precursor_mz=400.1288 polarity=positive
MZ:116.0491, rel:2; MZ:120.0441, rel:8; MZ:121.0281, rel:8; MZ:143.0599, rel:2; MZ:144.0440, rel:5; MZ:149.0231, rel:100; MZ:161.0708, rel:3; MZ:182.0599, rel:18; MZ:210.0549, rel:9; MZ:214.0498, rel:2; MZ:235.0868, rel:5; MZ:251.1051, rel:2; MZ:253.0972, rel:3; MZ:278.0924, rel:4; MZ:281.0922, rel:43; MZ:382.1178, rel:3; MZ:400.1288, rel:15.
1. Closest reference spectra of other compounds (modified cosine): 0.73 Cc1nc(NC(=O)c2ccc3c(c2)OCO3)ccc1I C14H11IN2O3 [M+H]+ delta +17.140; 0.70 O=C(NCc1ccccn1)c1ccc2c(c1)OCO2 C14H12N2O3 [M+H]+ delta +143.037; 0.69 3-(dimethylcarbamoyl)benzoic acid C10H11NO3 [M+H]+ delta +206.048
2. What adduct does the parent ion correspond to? [M+H]+
3. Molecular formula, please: C23H17N3O4
4. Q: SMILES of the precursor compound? Cc1nc2ccccc2c(=O)n1-c1cccc(NC(=O)c2ccc3c(c2)OCO3)c1
5. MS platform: Orbitrap ID-X
6. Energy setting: NCE 60%
